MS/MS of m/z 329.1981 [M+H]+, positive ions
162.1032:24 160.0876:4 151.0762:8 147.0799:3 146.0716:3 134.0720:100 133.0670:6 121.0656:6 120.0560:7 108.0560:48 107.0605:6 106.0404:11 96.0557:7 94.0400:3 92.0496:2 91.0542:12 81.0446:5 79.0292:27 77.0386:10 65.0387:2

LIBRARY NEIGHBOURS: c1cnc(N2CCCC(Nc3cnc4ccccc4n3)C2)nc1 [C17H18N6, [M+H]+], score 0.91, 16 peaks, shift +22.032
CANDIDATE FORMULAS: C18H24N4O2 (+2.7 ppm), C10H28N6O4S (+4.7 ppm), C13H24F4N4O (+6.7 ppm), C13H22F2N8 (-8.3 ppm); 29 CHNOPSFCl formulas within 10 ppm
FORMULA: C18H24N4O2
SMILES: COc1cc(CNC2CCCN(c3ncccn3)C2)cc(OC)c1
INSTRUMENT: Bruker timsTOF Pro 2
COLLISION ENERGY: 60 eV
CCS: 179.2
